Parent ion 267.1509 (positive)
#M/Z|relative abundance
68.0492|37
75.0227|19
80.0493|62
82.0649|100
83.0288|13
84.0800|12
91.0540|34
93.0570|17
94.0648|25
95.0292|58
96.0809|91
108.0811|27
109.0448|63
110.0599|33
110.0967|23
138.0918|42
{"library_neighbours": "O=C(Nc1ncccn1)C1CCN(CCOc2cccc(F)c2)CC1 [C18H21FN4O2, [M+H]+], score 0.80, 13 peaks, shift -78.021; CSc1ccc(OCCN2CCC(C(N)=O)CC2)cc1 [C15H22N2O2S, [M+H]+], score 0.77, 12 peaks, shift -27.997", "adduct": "[M+H]+", "formula": "C14H19FN2O2", "precursor_ion": "C14H20FN2O2+", "fragments": "109.0448 C7H6F+, 96.0809 C6H10N+, 82.0649 C5H8N+", "smiles": "NC(=O)C1CCN(CCOc2ccc(F)cc2)CC1", "instrument": "Bruker timsTOF Pro 2", "collision_energy": "60 eV", "ccs": "162.1"}
